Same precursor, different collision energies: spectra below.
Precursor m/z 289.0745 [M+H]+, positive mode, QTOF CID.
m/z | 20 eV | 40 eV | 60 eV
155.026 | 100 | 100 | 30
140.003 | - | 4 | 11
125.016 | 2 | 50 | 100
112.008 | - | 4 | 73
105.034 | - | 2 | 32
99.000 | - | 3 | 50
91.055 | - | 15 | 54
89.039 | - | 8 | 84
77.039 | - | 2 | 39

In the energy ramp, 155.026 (C8H8ClO+) starts as the base peak and 125.016 (C7H6Cl+) ends as it.
Question: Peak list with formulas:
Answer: 155.026 C8H8ClO+; 140.003 C7H5ClO+; 125.016 C7H6Cl+; 112.008 C6H5Cl+; 105.034 C7H5O+; 99.000 C5H4Cl+; 91.055 C7H7+; 89.039 C7H5+
Question: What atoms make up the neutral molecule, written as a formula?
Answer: C15H13ClN2O2
Question: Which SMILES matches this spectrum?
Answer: COc1ccc(Cl)c(Cn2ccc(C)c(C#N)c2=O)c1
